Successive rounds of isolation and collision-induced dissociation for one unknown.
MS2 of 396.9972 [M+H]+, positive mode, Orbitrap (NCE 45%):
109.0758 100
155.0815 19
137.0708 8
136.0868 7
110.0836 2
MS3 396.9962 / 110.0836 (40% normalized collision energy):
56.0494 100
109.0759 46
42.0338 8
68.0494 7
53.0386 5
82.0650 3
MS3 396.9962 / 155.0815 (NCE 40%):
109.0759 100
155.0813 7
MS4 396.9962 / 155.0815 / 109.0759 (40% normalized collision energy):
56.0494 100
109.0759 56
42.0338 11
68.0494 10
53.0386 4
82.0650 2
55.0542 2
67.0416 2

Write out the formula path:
C14H14BrN4O3S+, minus C8H4BrN2O3S gives C6H10N2+
Question: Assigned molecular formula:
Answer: C14H13BrN4O3S
Question: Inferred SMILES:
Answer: Cc1c(CC(=O)NS(=O)(=O)c2cc(Br)cc(C#N)c2)cnn1C
